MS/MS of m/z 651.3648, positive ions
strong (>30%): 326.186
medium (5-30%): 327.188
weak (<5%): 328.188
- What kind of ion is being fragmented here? [2M+H]+
- Give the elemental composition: C19H23N3O2
- Any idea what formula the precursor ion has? C38H47N6O4+
- Ring/double-bond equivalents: 10
- Which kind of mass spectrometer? Bruker timsTOF Pro 2
- Collision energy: 40 eV
- Collision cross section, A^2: 266.2
